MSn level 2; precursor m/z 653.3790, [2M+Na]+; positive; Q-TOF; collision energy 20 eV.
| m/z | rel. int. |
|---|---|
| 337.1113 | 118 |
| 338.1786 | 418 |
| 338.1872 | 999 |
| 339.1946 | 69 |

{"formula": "C18H25N3O2"}
